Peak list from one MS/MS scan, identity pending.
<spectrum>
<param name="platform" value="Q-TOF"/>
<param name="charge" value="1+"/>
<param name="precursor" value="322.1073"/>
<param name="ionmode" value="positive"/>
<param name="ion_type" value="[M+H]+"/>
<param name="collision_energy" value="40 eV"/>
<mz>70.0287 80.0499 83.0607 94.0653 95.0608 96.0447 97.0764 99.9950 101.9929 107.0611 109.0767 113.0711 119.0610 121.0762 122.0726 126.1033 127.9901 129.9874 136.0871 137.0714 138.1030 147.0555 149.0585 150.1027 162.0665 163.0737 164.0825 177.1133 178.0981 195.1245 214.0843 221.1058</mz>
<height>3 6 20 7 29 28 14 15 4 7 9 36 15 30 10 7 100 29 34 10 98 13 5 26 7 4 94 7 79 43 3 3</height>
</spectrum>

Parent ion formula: C14H17ClN5O2+. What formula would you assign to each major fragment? 164.0825 C8H10N3O+, 138.1030 C7H12N3+, 127.9901 C5H3ClNO+. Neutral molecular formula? C14H16ClN5O2. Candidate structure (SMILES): CN1C(=O)CC(NC(=O)c2cc(Cl)c[nH]2)C1c1ccnn1C.
